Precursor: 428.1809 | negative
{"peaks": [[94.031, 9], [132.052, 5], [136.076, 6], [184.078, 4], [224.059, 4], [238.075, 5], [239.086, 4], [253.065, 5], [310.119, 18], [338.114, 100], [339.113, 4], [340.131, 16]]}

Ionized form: [M+HCOO]-. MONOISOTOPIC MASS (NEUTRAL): 383.1845. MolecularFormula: C21H25N3O4. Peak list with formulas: 340.131 C18H18N3O4-, 338.114 C18H16N3O4-, 310.119 C17H16N3O3-. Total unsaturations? 11. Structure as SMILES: Cc1ccc(NC(=O)c2ccc(OC(C)C)nc2)cc1C(=O)N1CCOCC1. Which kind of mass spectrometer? Bruker timsTOF Pro 2. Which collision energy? 60 eV. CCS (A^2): 215.7.
